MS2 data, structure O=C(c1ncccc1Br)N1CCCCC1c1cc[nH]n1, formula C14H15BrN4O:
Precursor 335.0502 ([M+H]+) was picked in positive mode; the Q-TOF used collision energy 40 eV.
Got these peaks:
80.051|5%;81.046|32%;95.061|3%;107.061|18%;108.081|5%;
120.068|4%;133.076|3%;135.092|76%;155.945|100%;173.956|5%;
183.940|45%;212.966|5%;317.039|3%
CCS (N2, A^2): 162.5
